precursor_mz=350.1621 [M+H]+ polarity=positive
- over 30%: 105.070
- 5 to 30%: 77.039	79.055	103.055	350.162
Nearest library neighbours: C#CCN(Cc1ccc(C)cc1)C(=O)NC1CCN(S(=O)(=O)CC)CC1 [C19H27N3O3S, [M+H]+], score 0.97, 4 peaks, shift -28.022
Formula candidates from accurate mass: C12H24F4N3O2P (+1.7 ppm), C19H19N5O2 (+2.7 ppm), C14H19F4N5O (+6.4 ppm), C14H17F2N9 (-7.7 ppm); 53 CHNOPSFCl formulas within 10 ppm
Proposed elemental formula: C19H19N5O2
What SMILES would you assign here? c1ccc(Cn2nccc2NC(=O)C(=O)NCc2cccnc2)cc1C
MS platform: Bruker timsTOF Pro 2
Collision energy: stepped 20/40/60 eV
Collision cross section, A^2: 193.3
